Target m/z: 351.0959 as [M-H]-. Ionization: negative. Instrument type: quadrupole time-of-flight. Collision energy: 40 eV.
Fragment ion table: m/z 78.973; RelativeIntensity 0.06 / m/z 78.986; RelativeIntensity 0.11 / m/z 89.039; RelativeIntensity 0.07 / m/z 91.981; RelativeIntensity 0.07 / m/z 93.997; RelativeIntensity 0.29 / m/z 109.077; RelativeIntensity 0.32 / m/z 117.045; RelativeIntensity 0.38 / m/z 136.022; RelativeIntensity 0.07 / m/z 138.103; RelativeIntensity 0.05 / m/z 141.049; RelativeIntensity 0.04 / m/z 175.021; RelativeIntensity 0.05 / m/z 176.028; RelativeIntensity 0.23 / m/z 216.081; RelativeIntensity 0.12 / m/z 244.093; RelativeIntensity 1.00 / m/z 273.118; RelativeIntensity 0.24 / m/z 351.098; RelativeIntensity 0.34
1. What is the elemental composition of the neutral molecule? C15H20N4O2S2
2. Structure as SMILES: CS(=O)(=O)NCC1CCCN(c2nnc(-c3ccccc3)s2)C1
